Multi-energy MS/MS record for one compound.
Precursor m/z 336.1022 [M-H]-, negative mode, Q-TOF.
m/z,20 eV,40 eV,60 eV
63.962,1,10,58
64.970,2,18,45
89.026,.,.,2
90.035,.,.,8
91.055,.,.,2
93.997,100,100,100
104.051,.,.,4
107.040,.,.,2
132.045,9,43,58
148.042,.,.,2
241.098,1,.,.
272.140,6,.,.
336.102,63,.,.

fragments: 132.045 C8H6NO-, 93.997 CH4NO2S-, 64.970 HO2S-, 63.962 O2S-
formula: C15H19N3O4S
smiles: CNS(=O)(=O)C1CCCN(C(=O)c2cc3nc(C)ccc3o2)C1
name: N-methyl-1-{5-methylfuro[3,2-b]pyridine-2-carbonyl}piperidine-3-sulfonamide
